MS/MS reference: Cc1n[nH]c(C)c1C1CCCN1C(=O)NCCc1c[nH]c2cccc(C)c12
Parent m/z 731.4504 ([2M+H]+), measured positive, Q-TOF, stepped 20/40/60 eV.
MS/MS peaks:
70.066 95 C4H8N+
158.097 76 C11H12N+
192.115 77
201.105 57
234.134 44
270.160 967 C16H20N3O+
366.230 999 C21H28N5O+
